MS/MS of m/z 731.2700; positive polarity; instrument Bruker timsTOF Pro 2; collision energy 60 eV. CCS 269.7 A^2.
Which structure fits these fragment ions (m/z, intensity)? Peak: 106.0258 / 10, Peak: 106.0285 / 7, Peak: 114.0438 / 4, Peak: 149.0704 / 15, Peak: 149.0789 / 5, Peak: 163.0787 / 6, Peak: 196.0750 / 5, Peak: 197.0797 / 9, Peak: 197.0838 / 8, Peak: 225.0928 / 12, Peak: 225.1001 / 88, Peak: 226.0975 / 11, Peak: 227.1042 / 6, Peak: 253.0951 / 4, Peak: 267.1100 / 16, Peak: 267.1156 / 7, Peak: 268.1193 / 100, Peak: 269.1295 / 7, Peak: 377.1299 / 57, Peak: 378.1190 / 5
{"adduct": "[2M+Na]+", "formula": "C20H22N2O2S", "fragments": "253.0951 C13H14N2NaO2+, 225.1001 C12H14N2NaO+, 149.0704 C8H9N2O+, 106.0258 C4H5NNaO+", "smiles": "CC(=O)N1CCN(C(=O)C(Sc2ccccc2)c2ccccc2)CC1"}
